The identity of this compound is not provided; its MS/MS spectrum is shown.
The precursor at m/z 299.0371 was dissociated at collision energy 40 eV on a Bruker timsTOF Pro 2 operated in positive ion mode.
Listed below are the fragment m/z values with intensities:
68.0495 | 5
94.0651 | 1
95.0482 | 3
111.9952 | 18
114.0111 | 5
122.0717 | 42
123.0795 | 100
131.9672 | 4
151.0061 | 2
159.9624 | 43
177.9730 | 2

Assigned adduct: [M+H]+. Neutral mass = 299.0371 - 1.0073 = 298.0298 Da.
Accurate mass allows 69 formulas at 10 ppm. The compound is C11H11ClN4O2S (+2.3 ppm, 8 rings plus double bonds).
Taking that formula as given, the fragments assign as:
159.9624 C5H3ClNOS+, loss of C6H9N3O
131.9672 C4H3ClNS+, loss of C7H9N3O2
122.0717 C6H8N3+, loss of C5H4ClNO2S
114.0111 C5H5ClN+, loss of C6H7N3O2S
111.9952 C5H3ClN+, loss of C6H9N3O2S
Final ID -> c1(Cl)ccc(S(=O)(=O)Cc2nc(C3CC3)n[nH]2)nc1 | C11H11ClN4O2S
